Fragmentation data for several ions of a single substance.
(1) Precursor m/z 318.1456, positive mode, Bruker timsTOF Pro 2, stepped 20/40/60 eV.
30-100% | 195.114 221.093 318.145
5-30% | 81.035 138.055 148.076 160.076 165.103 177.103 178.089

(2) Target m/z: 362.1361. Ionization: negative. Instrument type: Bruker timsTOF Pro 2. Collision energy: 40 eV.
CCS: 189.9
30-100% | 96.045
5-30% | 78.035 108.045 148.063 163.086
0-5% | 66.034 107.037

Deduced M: 317.1383 from 318.1456 as [M+H]+; 317.1379 from 362.1361 as [M+HCOO]-.
{"formula": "C16H19N3O4", "fragments": "from the [M+H]+ precursor, 221.093 C11H13N2O3+, 195.114 C10H15N2O2+, 177.103 C10H13N2O+, 165.103 C9H13N2O+, 81.035 C5H5O+", "smiles": "COc1ccc(C2OCCC2NC(=O)NCc2ccco2)cn1"}
